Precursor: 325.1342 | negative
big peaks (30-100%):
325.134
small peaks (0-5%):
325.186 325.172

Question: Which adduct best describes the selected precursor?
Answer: [M-H]-
Question: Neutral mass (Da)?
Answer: 326.1413
Question: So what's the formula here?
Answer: C14H22N4O3S
Question: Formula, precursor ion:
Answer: C14H21N4O3S-
Question: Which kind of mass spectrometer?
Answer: Orbitrap ID-X
Question: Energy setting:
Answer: 20% (normalized)
